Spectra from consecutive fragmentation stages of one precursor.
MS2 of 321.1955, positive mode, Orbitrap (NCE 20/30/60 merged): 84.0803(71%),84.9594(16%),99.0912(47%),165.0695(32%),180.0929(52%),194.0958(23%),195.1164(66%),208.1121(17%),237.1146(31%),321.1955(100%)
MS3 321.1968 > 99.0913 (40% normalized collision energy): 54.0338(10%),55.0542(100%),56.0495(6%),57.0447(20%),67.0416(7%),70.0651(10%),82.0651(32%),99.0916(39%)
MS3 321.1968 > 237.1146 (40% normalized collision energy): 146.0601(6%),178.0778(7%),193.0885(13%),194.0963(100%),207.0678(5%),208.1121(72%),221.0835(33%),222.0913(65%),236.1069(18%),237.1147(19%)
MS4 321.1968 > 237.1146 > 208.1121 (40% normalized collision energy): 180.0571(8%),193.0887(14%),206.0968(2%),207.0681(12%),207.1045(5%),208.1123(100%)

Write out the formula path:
C21H25N2O+ -(C16H14O)-> C5H11N2+
C21H25N2O+ -(C5H10N)-> C16H15NO+ -(CHO)-> C15H14N+
1. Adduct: [M+H-H2O]+
2. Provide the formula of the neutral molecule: C21H26N2O2
3. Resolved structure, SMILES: Cc1cccc(C(O)(C(=O)NN2CCCCC2)c2cccc(C)c2)c1
4. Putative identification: 2-hydroxy-2,2-bis(3-methylphenyl)-N-(1-piperidinyl)acetamide
